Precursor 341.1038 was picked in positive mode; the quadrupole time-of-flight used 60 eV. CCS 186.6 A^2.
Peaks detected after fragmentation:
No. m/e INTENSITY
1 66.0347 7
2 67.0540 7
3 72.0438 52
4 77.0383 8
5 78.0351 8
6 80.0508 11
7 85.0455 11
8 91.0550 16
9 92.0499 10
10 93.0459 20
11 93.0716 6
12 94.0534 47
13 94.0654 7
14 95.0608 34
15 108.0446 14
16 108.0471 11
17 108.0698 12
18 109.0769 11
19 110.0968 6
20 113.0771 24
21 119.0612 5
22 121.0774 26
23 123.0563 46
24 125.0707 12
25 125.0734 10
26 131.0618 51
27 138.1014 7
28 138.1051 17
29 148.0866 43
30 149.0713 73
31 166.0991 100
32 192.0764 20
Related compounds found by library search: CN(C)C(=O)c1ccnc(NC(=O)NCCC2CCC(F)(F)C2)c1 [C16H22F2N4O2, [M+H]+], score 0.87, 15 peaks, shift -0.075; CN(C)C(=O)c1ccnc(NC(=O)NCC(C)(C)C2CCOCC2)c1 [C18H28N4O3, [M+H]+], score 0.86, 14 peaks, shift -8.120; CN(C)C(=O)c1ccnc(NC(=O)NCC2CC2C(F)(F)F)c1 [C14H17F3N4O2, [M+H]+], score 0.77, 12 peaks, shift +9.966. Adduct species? [M+Na]+. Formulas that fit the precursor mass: C15H18N4O2S (-1.5 ppm), C9H24Cl2N6S (-4.5 ppm), C14H23ClN2O2S (-7.2 ppm); 59 CHNOPSFCl formulas within 10 ppm. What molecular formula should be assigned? C15H18N4O2S. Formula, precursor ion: C15H18N4NaO2S+. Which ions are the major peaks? 166.0991 C8H12N3O+; 149.0713 C8H9N2O+; 148.0866 C8H10N3+. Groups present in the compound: amide; urea; benzene ring; thiazole. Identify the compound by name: N-{3-[(methylcarbamoyl)amino]phenyl}-2-propyl-1,3-thiazole-5-carboxamide. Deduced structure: CCCc1ncc(C(=O)Nc2cccc(NC(=O)NC)c2)s1.
